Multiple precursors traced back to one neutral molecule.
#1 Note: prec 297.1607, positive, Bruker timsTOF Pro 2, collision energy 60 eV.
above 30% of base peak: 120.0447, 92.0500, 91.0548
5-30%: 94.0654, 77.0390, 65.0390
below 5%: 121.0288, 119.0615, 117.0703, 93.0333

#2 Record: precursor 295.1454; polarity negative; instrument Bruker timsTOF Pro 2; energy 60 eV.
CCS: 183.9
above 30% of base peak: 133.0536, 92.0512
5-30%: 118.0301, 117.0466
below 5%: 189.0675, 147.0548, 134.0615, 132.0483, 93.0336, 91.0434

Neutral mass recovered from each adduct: 296.1534 from 297.1607 as [M+H]+; 296.1527 from 295.1454 as [M-H]-.
- Empirical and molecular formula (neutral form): C18H20N2O2
- Assigned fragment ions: from the [M-H]- precursor, 147.0548 C8H7N2O-; 133.0536 C8H7NO-; 118.0301 C7H4NO-; 117.0466 C7H5N2-; 92.0512 C6H6N-
- In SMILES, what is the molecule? CC(=O)Nc1ccc(C(=O)NCCCc2ccccc2)cc1
